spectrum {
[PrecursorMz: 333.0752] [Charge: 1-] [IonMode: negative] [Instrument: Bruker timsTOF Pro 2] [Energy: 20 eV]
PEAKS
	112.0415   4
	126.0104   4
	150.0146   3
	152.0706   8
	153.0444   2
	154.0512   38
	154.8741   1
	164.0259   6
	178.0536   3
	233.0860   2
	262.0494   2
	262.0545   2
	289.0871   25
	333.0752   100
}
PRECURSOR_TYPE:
[M-H]-
What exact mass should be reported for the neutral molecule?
334.0833
What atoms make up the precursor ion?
C15H14ClN4O3-
Assign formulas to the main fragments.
289.0871 C14H14ClN4O-, 164.0259 C10H2N3-, 112.0415 C5H6NO2-
What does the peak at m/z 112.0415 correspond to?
C5H6NO2-
Neutral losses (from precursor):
CO2 (carbon dioxide) to 289.0871
Candidate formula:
C15H15ClN4O3
Anyone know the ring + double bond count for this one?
10
Annotated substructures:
carboxylic acid, amide, benzene ring, pyrrolidine, aryl chloride
Compound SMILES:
Cc1c(C(=O)N2CCCC2C(=O)O)nnn1-c1ccccc1Cl
